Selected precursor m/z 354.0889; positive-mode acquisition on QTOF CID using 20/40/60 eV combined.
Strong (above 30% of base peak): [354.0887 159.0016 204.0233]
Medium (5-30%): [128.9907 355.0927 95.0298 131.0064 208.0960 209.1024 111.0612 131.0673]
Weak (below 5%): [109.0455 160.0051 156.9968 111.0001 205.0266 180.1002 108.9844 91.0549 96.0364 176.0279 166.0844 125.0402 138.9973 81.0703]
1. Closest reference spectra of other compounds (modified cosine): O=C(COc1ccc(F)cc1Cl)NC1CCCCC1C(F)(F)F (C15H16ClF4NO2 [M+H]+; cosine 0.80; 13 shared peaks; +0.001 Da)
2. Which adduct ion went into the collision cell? [M+H]+
3. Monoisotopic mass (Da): 353.0806
4. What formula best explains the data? C15H16ClF4NO2
5. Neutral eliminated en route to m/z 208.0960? C6H4ClFO
6. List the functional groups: amide, benzene ring, trifluoromethyl, aryl fluoride, aryl chloride
7. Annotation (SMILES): O=C(COc1ccc(F)cc1Cl)NC1CCCC(C(F)(F)F)C1
